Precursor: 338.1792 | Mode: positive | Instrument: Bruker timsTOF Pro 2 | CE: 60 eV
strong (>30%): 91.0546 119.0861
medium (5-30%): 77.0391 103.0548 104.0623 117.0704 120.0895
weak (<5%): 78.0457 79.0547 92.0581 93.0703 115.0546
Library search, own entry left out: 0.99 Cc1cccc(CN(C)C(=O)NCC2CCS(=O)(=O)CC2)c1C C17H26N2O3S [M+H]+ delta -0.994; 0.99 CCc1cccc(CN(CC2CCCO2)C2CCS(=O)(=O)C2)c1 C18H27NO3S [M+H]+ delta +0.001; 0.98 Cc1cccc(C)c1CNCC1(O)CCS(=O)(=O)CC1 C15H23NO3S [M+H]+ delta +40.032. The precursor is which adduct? [M+H]+. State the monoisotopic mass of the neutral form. 337.1712. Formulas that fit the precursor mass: C11H27N7OS2 (+0.2 ppm), C18H27NO3S (+2.3 ppm), C19H20FN5 (+4.9 ppm), C15H31NO3S2 (-7.7 ppm), C13H25F2N5OS (-8.5 ppm); 29 CHNOPSFCl formulas within 10 ppm. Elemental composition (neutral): C18H27NO3S. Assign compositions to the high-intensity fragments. 119.0861 C9H11+; 117.0704 C9H9+; 104.0623 C8H8+; 103.0548 C8H7+; 91.0546 C7H7+. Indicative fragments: 91.0546 = benzyl/tropylium, 77.0391 = phenyl. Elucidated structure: C1COC(CN(Cc2c(C)cccc2C)C2CCS(=O)(=O)C2)C1.
